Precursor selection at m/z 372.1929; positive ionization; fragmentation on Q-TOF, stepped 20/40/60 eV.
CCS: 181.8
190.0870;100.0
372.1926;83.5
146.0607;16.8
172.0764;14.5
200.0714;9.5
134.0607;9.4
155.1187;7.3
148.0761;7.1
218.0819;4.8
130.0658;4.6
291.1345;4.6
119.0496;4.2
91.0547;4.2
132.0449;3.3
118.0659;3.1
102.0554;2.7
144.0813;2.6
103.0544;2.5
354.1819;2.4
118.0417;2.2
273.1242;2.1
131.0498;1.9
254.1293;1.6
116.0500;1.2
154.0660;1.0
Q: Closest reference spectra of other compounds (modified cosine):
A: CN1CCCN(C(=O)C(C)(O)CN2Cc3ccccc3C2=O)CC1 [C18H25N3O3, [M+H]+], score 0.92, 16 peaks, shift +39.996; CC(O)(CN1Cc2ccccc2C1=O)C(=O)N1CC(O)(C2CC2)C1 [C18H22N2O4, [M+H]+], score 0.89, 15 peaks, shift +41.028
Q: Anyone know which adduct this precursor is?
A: [M+H]+
Q: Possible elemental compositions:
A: C20H25N3O4 (+3.0 ppm), C17H35ClFNS2 (-7.3 ppm), C18H24F3N3O2 (+9.6 ppm); 58 CHNOPSFCl formulas within 10 ppm
Q: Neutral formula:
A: C20H25N3O4
Q: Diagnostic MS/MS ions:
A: 91.0547 = benzyl/tropylium
Q: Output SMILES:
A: CC(O)(CN1Cc2ccccc2C1=O)C(=O)N1CC(NC(=O)C2CCC2)C1
